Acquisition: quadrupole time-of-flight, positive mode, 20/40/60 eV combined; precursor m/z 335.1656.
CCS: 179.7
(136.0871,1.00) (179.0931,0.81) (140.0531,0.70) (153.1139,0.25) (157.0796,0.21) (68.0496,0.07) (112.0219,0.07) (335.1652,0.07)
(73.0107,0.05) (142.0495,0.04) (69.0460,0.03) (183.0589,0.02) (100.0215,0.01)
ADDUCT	[M+H]+
FORMULA	C15H22N6OS
PRECURSOR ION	C15H23N6OS+
SMILES	CCC(NC(=O)NC1CCCn2nc(C)nc21)c1ncc(C)s1
